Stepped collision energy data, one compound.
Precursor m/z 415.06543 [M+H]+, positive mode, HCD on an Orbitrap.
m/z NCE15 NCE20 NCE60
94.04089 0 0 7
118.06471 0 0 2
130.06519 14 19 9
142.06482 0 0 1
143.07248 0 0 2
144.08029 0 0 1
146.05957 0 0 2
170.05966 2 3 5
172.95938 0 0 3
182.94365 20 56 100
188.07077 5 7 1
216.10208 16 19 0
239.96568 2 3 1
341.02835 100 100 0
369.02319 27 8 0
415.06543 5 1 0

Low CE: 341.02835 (C17H14BrN2O+) most intense. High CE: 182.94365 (C7H4BrO+) most intense.
Q: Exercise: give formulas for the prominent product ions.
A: 369.02319 C18H14BrN2O2+, 341.02835 C17H14BrN2O+, 216.10208 C13H14NO2+, 182.94365 C7H4BrO+, 130.06519 C9H8N+
Q: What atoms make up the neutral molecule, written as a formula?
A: C20H19BrN2O3
Q: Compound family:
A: Benzenoids / Benzene and substituted derivatives
Q: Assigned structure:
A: c1ccc(Br)c(C(=O)NC(Cc2c[nH]c3ccccc23)C(=O)OCC)c1
